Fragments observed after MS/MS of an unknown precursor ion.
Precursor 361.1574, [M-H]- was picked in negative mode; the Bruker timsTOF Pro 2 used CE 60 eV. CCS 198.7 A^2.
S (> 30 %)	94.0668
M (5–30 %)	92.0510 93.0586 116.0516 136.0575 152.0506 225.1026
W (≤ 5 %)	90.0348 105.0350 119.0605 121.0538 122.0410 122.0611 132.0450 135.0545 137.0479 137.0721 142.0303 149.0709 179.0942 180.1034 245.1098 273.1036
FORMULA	C19H23FN2O4
SMILES	Cc1[nH]c(C(=O)NCc2ccc(CO)c(F)c2)c(C)c1C(=O)OC(C)C
